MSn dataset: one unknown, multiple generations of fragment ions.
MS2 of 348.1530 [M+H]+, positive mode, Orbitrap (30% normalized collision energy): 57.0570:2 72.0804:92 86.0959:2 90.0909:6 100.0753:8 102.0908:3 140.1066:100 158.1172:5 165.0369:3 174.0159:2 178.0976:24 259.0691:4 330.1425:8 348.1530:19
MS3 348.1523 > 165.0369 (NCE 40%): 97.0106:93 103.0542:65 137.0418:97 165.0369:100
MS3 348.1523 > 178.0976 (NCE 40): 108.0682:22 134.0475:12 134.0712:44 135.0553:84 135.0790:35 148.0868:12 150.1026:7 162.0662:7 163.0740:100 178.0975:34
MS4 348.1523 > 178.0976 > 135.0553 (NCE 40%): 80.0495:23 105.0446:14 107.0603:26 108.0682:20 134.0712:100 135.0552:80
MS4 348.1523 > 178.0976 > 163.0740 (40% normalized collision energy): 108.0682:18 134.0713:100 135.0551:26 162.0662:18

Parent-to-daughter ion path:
C15H21F3N3O3+ -(C6H9F3O2)-> C9H12N3O+ -(C2H5N)-> C7H7N2O+
C15H21F3N3O3+ -(C6H9F3O2)-> C9H12N3O+ -(CH3)-> C8H9N3O+
Elemental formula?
C15H20F3N3O3
Give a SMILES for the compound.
CC1COCC(CO)(CNC(=O)c2ccnc(C(F)(F)F)c2)N1C
